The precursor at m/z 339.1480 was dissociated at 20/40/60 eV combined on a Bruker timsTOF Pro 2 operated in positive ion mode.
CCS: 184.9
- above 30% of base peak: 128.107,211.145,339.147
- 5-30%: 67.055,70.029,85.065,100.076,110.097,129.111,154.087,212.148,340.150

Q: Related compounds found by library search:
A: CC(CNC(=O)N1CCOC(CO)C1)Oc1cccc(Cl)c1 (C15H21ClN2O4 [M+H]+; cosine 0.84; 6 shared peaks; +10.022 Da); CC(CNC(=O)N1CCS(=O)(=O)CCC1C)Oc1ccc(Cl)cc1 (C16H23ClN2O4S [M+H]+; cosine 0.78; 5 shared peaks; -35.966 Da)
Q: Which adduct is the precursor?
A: [M+H]+
Q: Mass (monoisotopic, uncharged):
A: 338.1397
Q: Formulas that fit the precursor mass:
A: C9H21F3N4O6 (-1.8 ppm), C17H23ClN2O3 (+3.0 ppm), C15H19F5N2O (-3.0 ppm), C23H18N2O (-3.5 ppm), C16H20F2N4S (+9.0 ppm); 54 CHNOPSFCl formulas within 10 ppm
Q: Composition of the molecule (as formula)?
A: C17H23ClN2O3
Q: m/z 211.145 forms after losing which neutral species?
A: C6H5ClO
Q: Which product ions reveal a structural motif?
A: 100.076 = methylene-morpholinium
Q: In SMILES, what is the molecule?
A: CC(CNC(=O)N1CCOC2(CCC2)C1)Oc1ccc(Cl)cc1
Q: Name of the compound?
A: N-[(2S)-2-(4-chlorophenoxy)propyl]-5-oxa-8-azaspiro[3.5]nonane-8-carboxamide
